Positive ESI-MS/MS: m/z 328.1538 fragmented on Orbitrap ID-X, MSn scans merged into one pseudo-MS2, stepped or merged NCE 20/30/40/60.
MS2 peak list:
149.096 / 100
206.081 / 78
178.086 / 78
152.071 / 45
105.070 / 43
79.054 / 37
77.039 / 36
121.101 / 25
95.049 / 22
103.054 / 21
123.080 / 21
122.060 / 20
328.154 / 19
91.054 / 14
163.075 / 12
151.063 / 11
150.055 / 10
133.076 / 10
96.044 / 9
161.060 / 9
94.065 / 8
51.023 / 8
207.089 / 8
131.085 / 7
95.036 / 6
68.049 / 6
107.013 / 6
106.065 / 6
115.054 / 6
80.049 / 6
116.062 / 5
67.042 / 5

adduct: [M+H]+
neutral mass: 327.1471
precursor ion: C19H22NO4+
fragments: 206.081 C11H12NO3+; 178.086 C10H12NO2+; 152.071 C8H10NO2+; 149.096 C10H13O+; 121.101 C9H13+; 105.070 C8H9+; 79.054 C6H7+; 77.039 C6H5+
formula: C19H21NO4
smiles: Cc1cc(C)cc(OC(C)C(=O)Nc2ccc3c(c2)OCCO3)c1
